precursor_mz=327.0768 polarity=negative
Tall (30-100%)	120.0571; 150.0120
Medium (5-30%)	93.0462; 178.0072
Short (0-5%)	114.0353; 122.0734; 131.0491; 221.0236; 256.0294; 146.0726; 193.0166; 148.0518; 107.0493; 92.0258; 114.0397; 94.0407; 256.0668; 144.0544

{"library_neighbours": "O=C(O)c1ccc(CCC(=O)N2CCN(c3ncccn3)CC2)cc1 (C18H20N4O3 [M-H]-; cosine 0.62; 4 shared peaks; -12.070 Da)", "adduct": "[M-H]-", "neutral_mass": "328.0839", "formula": "C15H13ClN6O", "groups": "amide; benzene ring; imidazole; aryl chloride", "smiles": "Clc1ccc(-n2cc(C(=O)N3CCc4nc[nH]c4C3)nn2)cc1", "instrument": "Bruker timsTOF Pro 2", "collision_energy": "40 eV", "ccs": "185.3"}
